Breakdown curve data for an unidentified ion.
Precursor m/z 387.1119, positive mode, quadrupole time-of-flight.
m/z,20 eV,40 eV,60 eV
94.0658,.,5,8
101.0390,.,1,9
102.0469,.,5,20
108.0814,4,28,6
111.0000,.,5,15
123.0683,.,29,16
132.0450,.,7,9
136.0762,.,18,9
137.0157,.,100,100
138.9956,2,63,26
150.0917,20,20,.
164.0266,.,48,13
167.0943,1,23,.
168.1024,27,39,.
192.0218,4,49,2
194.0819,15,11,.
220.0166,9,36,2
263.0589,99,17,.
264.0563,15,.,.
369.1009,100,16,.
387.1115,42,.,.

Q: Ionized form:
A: [M+H]+
Q: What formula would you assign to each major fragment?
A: 369.1009 C20H18ClN2O3+, 263.0589 C13H12ClN2O2+, 220.0166 C11H7ClNO2+, 194.0819 C10H12NO3+, 192.0218 C10H7ClNO+, 168.1024 C9H14NO2+, 164.0266 C9H7ClN+, 150.0917 C9H12NO+
Q: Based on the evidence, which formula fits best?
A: C20H19ClN2O4
Q: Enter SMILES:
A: Cc1ccc(C2CN(C(=O)Cc3coc(-c4ccc(Cl)cc4)n3)CCO2)o1
